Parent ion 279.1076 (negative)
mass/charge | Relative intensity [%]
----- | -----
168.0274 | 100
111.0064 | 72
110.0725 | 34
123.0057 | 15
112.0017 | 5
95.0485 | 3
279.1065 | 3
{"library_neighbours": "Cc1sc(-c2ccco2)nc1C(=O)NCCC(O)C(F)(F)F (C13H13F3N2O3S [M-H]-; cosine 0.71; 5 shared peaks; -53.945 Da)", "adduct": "[M-H]-", "formula": "C10H15F3N4O2", "precursor_ion": "C10H14F3N4O2-", "rdbe": "4", "groups": "alcohol, urea, pyrazole, trifluoromethyl", "smiles": "c1(C)cc(NC(=O)NCCC(O)C(F)(F)F)n(C)n1", "name": "1-(1,3-dimethyl-1H-pyrazol-5-yl)-3-(4,4,4-trifluoro-3-hydroxybutyl)urea", "instrument": "Bruker timsTOF Pro 2", "collision_energy": "20 eV", "ccs": "169.5"}
